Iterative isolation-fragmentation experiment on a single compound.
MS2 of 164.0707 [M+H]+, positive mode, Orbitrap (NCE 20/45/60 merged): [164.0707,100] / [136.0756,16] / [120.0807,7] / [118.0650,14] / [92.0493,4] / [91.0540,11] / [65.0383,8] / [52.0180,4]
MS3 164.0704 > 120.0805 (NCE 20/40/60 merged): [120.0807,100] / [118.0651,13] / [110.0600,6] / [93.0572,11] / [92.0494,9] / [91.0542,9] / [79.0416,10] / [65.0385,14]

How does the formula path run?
C9H10NO2+ -(CO2)-> C8H10N+
Q: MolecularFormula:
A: C9H9NO2
Q: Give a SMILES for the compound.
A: O=C(O)c1cncc(C2CC2)c1
Q: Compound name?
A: 5-cyclopropylnicotinic acid
